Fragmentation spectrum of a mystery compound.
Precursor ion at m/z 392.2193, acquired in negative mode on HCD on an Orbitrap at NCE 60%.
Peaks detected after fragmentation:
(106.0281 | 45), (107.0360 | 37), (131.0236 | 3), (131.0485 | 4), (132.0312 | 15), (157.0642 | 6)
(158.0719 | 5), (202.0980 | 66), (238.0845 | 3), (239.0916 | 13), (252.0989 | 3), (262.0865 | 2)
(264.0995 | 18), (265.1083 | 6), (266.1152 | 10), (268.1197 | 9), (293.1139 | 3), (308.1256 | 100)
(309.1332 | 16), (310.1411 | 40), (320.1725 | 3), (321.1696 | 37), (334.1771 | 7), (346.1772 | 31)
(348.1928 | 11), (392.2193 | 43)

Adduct [M-H]- -> M = 392.2193 + 1.0073 = 393.2266 Da
How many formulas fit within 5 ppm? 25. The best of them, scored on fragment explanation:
C13H31N9O3S -1.2 ppm, 69%
C17H32FN3O6 -2.4 ppm, 55%
C21H27N7O -2.9 ppm, 98%
C23H30F3NO -3.5 ppm, 58%
The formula C21H27N7O best accounts for the observed fragments, at -2.9 ppm and RDBE 12.
Which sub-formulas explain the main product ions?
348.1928 C19H22N7-, loss of C2H4O
346.1772 C19H20N7-, loss of C2H6O
334.1771 C18H20N7-, loss of C3H6O
310.1411 C15H16N7O-, loss of C6H10
309.1332 C15H15N7O-, loss of C6H11
308.1256 C15H14N7O-, loss of C6H12
266.1152 C13H12N7-, loss of C8H14O
264.0995 C13H10N7-, loss of C8H16O
132.0312 C5H2N5-, loss of C16H24N2O
Explained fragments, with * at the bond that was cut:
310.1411 *Nc1nc(Nc2ccc(N3CCOCC3)cc2)nc2nc[nH]c12
309.1332 *Nc1nc(Nc2ccc(N3CCOCC3)cc2)nc2nc[nH]c12
308.1256 *Nc1nc(Nc2ccc(N3CCOCC3)cc2)nc2nc[nH]c12
Output: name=Reversine; formula=C21H27N7O; smiles=c1nc2nc(Nc3ccc(N4CCOCC4)cc3)nc(NC3CCCCC3)c2[nH]1
Likely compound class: Oxazinanes / Morpholines
